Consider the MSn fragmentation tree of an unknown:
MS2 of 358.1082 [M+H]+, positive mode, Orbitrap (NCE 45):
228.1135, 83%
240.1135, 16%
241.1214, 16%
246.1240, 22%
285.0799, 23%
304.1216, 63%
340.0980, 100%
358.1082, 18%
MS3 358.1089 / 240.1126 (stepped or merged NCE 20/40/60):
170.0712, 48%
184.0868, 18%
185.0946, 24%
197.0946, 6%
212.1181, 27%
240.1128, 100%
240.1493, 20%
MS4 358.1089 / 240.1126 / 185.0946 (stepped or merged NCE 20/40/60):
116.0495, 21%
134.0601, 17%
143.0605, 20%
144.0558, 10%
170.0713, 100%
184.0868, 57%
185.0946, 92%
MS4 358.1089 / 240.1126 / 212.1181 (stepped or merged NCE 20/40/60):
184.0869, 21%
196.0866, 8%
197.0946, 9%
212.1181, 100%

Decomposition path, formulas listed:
C16H22Cl2N3O2+, minus C2H8Cl2O gives C14H14N3O+, minus C3H3O gives C11H11N3+
C16H22Cl2N3O2+, minus C2H8Cl2O gives C14H14N3O+, minus CO gives C13H14N3+
1. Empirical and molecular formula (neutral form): C16H21Cl2N3O2
2. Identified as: Bendamustine
3. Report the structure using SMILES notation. Cn1c(CCCC(=O)O)nc2cc(N(CCCl)CCCl)ccc21
